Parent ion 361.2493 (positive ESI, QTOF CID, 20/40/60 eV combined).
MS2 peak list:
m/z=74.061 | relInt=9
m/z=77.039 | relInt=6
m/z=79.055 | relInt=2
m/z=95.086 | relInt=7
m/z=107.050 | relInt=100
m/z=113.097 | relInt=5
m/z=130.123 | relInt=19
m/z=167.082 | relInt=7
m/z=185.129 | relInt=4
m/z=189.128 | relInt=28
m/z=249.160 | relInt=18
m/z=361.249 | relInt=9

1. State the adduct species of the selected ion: [M+H]+
2. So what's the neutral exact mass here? 360.2413
3. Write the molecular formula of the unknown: C21H32N2O3
4. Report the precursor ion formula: C21H33N2O3+
5. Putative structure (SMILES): CC1(C)CC(NC(=O)NCc2ccc(OC3CCCCC3)cc2)CCO1
6. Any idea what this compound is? 1-{[4-(cyclohexyloxy)phenyl]methyl}-3-(2,2-dimethyloxan-4-yl)urea
